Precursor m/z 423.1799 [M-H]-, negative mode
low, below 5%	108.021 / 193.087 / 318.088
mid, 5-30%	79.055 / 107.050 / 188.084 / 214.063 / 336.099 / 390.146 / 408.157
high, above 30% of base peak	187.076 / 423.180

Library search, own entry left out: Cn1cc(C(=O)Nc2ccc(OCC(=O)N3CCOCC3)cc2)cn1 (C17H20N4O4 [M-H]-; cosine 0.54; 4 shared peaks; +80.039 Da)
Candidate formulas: C20H37ClO3S2 (-0.2 ppm), C18H25FN6O5 (+0.3 ppm), C11H28ClF3N10S (+2.8 ppm), C25H28O6 (-3.3 ppm); 67 CHNOPSFCl formulas within 5 ppm
What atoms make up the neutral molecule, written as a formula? C25H28O6
Assign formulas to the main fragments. 408.157 C24H24O6-; 390.146 C24H22O5-; 336.099 C20H16O5-; 214.063 C13H10O3-; 188.084 C12H12O2-; 187.076 C12H11O2-; 107.050 C7H7O-; 79.055 C6H7-
Into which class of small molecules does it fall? Phenylpropanoids and polyketides / Stilbenes
Candidate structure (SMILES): COc1c(CC(=O)c2cc3c(cc2O)OC(C)(C)C(O)C3)ccc2c1C=CC(C)(C)O2
Any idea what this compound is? Dihydromunduletone
Which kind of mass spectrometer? Orbitrap ID-X, MSn scans merged into one pseudo-MS2
Energy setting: stepped or merged NCE 20/40/45/60
